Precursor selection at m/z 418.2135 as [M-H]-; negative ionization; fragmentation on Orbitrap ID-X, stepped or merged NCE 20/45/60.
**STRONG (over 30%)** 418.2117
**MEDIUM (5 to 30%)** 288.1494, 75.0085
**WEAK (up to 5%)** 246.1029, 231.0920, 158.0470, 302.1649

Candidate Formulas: C25H29N3O3 (-0.3 ppm), C18H29N9OS (-1.9 ppm), C25H32ClF2N (+3.9 ppm); 42 CHNOPSFCl formulas within 5 ppm
Formula: C25H29N3O3
Fragments: 288.1494 C19H18N3-; 246.1029 C16H12N3-; 75.0085 C2H3O3-
Groups: carboxylic acid, benzene ring
Smiles: CC(C)N(CCCCOCC(=O)O)c1cnc(-c2ccccc2)c(-c2ccccc2)n1
